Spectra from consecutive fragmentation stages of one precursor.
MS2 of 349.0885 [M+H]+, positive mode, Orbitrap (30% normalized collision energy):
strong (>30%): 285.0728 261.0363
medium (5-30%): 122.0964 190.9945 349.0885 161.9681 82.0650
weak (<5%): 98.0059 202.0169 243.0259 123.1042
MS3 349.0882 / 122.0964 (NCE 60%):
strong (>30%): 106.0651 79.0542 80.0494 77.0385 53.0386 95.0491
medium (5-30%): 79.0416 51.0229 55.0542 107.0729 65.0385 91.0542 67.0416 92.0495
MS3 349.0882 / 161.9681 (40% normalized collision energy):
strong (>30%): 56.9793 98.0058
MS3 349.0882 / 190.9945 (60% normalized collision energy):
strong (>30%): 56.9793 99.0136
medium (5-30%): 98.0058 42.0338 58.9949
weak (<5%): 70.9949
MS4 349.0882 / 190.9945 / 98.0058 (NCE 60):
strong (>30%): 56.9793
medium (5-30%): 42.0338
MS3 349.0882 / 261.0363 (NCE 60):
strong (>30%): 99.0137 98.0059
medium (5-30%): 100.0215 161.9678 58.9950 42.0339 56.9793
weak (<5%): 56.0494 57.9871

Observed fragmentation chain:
C13H21N2O5S2+, minus C5H9NO5S2 gives C8H12N+
C13H21N2O5S2+, minus C9H17NO3 gives C4H4NO2S2+
C13H21N2O5S2+, minus C8H14O3 gives C5H7N2O2S2+, minus CH3NO2S gives C4H4NS+
C13H21N2O5S2+, minus C4H8O2 gives C9H13N2O3S2+
formula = C13H20N2O5S2
smiles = Cc1ncc(S(=O)(=O)N2CCC(O)(C(C)(C)C(=O)O)CC2)s1
